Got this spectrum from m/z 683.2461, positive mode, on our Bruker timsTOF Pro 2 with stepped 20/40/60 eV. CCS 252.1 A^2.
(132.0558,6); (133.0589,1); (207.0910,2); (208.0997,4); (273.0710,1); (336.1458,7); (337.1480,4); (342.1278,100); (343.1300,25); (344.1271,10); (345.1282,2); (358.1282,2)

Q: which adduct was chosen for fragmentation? [2M+H]+
Proposed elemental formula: C18H19N3O2S
What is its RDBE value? 11
Q: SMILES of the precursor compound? Cc1ccc2nc(-c3cccc(S(=O)(=O)N4CCCC4)c3)cn2c1
